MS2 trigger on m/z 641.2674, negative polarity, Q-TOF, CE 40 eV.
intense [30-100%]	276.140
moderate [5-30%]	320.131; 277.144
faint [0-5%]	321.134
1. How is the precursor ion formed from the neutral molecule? [2M-H]-
2. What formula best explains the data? C17H20FNO4
3. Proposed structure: CC1(C(=O)N2CCc3cc(F)c(C(=O)O)cc3C2)CCCOC1
